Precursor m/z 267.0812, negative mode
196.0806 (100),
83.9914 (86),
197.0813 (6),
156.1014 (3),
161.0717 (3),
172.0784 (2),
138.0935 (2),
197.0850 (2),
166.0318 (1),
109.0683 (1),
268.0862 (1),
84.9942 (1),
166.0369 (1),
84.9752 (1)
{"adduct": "[M-H]-", "candidate_formulas": "C10H10F2N6O (+0.2 ppm), C12H16N2O3S (+1.2 ppm), C17H13FO2 (-5.5 ppm); 29 CHNOPSFCl formulas within 10 ppm", "formula": "C12H16N2O3S", "groups": "carboxylic acid; amide; piperidine; thiazole", "smiles": "O=C(O)CCC1CCCCN1C(=O)c1cscn1", "name": "3-[1-(1,3-thiazole-4-carbonyl)piperidin-2-yl]propanoic acid", "instrument": "Bruker timsTOF Pro 2", "collision_energy": "40 eV", "ccs": "161.8"}
